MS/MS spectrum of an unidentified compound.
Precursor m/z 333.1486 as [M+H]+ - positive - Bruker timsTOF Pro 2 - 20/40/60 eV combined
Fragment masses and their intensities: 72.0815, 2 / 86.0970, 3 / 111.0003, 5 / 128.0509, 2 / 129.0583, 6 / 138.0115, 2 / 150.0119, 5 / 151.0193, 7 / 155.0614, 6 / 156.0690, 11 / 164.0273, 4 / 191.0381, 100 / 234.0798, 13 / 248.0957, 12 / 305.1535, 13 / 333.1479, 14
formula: C17H21ClN4O
smiles: C1(=O)CN(Cc2ccn(-c3ccc(Cl)cc3)n2)CCCN1CC
